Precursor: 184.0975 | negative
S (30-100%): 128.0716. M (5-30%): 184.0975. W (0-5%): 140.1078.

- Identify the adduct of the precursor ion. [M-H]-
- Neutral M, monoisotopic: 185.1052
- Formulas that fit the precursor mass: C9H15NO3 (-2.3 ppm)
- Candidate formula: C9H15NO3
- Annotated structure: CCC(=O)N1CCCCC1C(=O)O
- Which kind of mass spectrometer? Orbitrap ID-X
- Which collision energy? NCE 20/30/60 merged
